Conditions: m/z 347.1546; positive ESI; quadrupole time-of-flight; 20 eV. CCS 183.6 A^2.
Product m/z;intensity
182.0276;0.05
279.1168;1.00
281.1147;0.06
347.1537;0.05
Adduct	[M+H]+
Candidate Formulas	C11H28Cl2N6S (0.0 ppm), C15H16F2N8 (+2.1 ppm), C17H22N4O2S (+2.8 ppm), C14H24Cl2N6 (+9.7 ppm); 69 CHNOPSFCl formulas within 10 ppm
Formula	C17H22N4O2S
Groups	amide, piperidine, thiophene, pyrazole
Smiles	CC(=O)NCc1ccc(C(=O)N2CCCCC2Cn2cccn2)s1
